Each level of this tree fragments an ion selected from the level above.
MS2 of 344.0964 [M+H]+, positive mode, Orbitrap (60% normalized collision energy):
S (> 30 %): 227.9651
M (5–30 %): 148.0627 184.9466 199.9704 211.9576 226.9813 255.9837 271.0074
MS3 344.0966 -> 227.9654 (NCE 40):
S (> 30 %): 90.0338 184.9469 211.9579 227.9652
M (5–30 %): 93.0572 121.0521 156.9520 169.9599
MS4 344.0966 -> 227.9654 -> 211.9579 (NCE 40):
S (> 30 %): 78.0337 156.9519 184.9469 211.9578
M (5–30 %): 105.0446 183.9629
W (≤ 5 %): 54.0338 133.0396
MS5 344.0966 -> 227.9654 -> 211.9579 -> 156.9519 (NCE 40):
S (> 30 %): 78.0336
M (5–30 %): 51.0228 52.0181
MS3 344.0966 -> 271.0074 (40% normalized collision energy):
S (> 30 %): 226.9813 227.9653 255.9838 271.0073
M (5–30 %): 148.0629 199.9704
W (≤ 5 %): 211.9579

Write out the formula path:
C14H23BrN3O2+ -(C6H16N2)-> C8H7BrNO2+
C14H23BrN3O2+ -(C4H11N)-> C10H12BrN2O2+
Candidate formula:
C14H22BrN3O2
Identify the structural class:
Phenol ethers / Aminophenyl ethers
Title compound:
bromopride
Elucidated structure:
CCN(CC)CCNC(=O)c1cc(Br)c(N)cc1OC
